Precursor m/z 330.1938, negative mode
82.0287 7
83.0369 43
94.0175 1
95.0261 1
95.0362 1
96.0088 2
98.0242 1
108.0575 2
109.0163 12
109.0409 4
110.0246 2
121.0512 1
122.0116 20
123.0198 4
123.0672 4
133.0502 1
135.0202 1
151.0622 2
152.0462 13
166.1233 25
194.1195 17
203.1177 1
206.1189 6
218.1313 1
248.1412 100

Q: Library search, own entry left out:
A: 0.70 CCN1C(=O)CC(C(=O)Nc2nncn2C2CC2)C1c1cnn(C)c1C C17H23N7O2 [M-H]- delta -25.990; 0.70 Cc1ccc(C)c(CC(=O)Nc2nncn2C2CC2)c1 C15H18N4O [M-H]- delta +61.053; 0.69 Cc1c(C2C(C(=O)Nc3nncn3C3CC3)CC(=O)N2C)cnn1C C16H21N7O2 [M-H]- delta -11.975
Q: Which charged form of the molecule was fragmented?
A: [M-H]-
Q: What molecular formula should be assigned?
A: C17H25N5O2
Q: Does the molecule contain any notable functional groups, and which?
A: amide; lactam
Q: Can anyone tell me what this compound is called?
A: N-(4-cyclopropyl-4H-1,2,4-triazol-3-yl)-1-(4-methylcyclohexyl)-5-oxopyrrolidine-3-carboxamide
Q: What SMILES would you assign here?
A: CC1CCC(N2CC(C(=O)Nc3nncn3C3CC3)CC2=O)CC1
Q: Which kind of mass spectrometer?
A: Bruker timsTOF Pro 2
Q: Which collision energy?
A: 60 eV
Q: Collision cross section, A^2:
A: 189.2
